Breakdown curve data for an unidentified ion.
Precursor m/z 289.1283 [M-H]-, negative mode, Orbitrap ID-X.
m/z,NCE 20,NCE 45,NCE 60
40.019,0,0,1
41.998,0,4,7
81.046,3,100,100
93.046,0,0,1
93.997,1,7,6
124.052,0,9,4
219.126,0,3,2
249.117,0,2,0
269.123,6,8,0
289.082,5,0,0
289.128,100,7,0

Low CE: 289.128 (C12H16F3N4O-) most intense. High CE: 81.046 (C4H5N2-) most intense.
Exercise: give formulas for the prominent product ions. 81.046 C4H5N2-. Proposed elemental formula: C12H17F3N4O. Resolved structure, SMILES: Cc1ncc(C(=O)NC2CCN(CC(F)(F)F)CC2)[nH]1.
